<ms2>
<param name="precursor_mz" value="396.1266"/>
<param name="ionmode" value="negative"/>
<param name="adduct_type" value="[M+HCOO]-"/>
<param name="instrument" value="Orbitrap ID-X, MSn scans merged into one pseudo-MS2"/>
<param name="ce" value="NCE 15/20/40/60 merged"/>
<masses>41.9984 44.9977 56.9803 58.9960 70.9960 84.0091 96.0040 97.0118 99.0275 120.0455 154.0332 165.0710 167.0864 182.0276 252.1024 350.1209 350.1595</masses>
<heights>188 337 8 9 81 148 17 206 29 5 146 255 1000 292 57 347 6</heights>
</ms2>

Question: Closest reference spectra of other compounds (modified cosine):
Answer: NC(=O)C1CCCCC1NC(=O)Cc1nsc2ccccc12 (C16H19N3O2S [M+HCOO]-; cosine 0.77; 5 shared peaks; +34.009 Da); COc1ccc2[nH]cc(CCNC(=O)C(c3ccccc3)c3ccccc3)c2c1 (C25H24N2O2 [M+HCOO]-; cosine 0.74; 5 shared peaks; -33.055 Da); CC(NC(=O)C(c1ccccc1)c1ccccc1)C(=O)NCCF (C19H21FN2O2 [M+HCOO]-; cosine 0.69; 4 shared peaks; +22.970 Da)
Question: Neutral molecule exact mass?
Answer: 351.1293
Question: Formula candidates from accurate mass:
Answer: C16H22ClN5S (-0.1 ppm), C21H21NO2S (-2.6 ppm), C19H15F2N5 (-3.3 ppm), C14H26NO5PS (+4.2 ppm); 33 CHNOPSFCl formulas within 5 ppm
Question: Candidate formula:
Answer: C21H21NO2S
Question: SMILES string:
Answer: Cc1ccsc1C(O)CNC(=O)C(c1ccccc1)c1ccccc1
